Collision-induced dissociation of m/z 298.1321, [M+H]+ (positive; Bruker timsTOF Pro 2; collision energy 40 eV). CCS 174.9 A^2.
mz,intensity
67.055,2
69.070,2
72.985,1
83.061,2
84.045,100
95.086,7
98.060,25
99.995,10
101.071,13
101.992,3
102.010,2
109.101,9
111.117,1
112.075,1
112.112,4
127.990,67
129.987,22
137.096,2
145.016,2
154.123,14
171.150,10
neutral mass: 297.1244
formula: C14H20ClN3O2
rdbe: 6
groups: amide, lactam, aryl chloride
smiles: CC(C)(C)C1NC(=O)CCC1NC(=O)c1cc(Cl)c[nH]1
